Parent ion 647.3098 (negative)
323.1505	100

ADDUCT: [2M-H]-
NEUTRAL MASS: 324.1586
FORMULA: C18H20N4O2
INSTRUMENT: Bruker timsTOF Pro 2
COLLISION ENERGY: 40 eV
CCS: 250.8
